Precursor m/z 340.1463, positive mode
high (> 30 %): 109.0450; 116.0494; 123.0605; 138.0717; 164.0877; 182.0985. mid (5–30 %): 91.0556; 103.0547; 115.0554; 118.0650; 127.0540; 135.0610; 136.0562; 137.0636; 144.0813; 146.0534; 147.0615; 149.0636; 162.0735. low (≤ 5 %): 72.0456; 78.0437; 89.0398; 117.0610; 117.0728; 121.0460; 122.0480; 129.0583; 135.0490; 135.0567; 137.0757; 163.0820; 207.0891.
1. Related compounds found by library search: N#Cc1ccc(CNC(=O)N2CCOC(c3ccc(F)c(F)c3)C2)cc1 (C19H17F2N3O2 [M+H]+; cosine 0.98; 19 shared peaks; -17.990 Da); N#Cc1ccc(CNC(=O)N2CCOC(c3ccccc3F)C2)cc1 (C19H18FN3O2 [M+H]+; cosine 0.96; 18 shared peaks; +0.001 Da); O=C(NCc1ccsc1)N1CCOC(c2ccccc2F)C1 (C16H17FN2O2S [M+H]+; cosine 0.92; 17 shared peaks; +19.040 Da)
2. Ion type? [M+H]+
3. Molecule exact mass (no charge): 339.1383
4. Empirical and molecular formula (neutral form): C19H18FN3O2
5. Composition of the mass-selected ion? C19H19FN3O2+
6. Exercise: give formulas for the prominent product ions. 182.0985 C10H13FNO+, 164.0877 C10H11FN+, 147.0615 C10H8F+, 138.0717 C8H9FN+, 136.0562 C8H7FN+, 123.0605 C8H8F+, 116.0494 C8H6N+, 109.0450 C7H6F+
7. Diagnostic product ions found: 109.0450 = fluorobenzyl
8. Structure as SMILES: N#Cc1cccc(CNC(=O)N2CCOC(c3cccc(F)c3)C2)c1
9. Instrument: Bruker timsTOF Pro 2
10. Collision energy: 40 eV
11. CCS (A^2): 181.3
